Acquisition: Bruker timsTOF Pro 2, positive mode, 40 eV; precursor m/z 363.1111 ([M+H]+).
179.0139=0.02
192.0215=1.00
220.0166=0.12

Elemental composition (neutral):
C18H19ClN2O4
Product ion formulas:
220.0166 C11H7ClNO2+; 192.0215 C10H7ClNO+
Identify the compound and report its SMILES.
O=C(COc1ccc(Cl)c2cccnc12)NC1CCC(C(=O)O)CC1
